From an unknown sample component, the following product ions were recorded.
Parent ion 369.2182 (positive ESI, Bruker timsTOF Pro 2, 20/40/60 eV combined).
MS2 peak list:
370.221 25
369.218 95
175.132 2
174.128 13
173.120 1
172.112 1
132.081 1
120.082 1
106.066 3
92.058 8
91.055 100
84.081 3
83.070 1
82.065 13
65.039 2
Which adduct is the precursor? [M+H]+
m/z 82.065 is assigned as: C5H8N+
Proposed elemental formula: C22H28N2O3
Which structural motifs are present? amide; tertiary amine; benzene ring; piperidine
Assigned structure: CCOc1ccc(OCC(=O)NC2CCN(Cc3ccccc3)CC2)cc1
What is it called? N-(1-benzylpiperidin-4-yl)-2-(4-ethoxyphenoxy)acetamide
